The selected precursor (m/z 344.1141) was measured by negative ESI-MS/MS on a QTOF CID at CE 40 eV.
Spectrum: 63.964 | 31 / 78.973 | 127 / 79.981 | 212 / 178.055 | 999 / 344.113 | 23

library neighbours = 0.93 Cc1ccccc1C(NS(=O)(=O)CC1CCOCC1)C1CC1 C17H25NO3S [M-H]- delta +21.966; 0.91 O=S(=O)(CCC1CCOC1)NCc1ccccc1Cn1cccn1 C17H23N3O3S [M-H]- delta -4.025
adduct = [M-H]-
neutral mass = 345.1210
formula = C16H21F2NO3S
fragments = 178.055 C6H12NO3S-; 79.981 H2NO2S-; 78.973 HNO2S-; 63.964 O2S-
groups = sulfonamide; benzene ring; aryl fluoride
smiles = O=S(=O)(CC1CCCCO1)NC1CCCc2c(F)cc(F)cc21
